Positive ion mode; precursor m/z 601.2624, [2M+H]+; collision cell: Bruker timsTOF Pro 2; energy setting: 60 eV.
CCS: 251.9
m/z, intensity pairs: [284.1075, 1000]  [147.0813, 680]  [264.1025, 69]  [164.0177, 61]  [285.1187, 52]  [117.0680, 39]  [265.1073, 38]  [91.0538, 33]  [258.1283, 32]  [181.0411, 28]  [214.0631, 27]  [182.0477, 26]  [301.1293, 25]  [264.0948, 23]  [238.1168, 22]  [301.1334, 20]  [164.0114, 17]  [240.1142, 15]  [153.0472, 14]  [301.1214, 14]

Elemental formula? C17H17FN2O2
Give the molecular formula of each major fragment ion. 258.1283 C16H17FNO+; 117.0680 C9H9+; 91.0538 C7H7+
Structure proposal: C(=O)(Nc1cc(C(N)=O)ccc1F)c1ccc(CCC)cc1
